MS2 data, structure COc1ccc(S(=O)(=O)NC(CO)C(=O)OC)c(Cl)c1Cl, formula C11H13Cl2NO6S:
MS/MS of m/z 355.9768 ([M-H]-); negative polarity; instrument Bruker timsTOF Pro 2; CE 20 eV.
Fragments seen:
STRONG, >30% | 238.934 [C7H5Cl2O3S-]
MEDIUM, 5-30% | 174.973 [C7H5Cl2O-],289.990 [C10H9ClNO5S-]
